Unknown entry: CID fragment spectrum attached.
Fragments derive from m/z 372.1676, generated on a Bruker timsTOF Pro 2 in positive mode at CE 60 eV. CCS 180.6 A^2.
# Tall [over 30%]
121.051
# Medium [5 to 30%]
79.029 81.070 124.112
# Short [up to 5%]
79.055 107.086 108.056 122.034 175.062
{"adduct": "[M+H]+", "precursor_ion": "C18H22N5O4+", "formula": "C18H21N5O4", "rdbe": "11", "name": "1-{3-[3-(pyrimidin-2-yl)-1,2,4-oxadiazol-5-yl]propanoyl}-octahydro-1H-indole-2-carboxylic acid", "smiles": "O=C(O)C1CC2CCCCC2N1C(=O)CCc1nc(-c2ncccn2)no1"}
